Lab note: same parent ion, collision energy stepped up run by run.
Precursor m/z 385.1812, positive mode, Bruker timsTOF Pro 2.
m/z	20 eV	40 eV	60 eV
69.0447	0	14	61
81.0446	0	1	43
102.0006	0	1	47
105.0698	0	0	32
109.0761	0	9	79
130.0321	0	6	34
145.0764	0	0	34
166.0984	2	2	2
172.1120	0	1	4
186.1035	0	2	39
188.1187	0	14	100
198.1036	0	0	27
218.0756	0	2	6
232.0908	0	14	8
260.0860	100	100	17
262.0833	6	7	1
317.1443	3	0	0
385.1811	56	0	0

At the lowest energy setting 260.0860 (C13H14N3OS+) is the base peak; at the highest, 188.1187 (C11H14N3+) is.
Question: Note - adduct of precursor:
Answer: [M+H]+
Question: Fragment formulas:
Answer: 260.0860 C13H14N3OS+; 232.0908 C12H14N3S+; 188.1187 C11H14N3+; 186.1035 C11H12N3+; 130.0321 C5H8NOS+; 109.0761 C6H9N2+; 105.0698 C8H9+; 102.0006 C3H4NOS+
Question: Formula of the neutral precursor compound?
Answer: C19H24N6OS
Question: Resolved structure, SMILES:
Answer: Cc1ccc(C)c(-n2c(C)nnc2SCC(=O)NCCCn2cccn2)c1
Question: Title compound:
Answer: 2-{[4-(2,5-dimethylphenyl)-5-methyl-4H-1,2,4-triazol-3-yl]sulfanyl}-N-[3-(1H-pyrazol-1-yl)propyl]acetamide
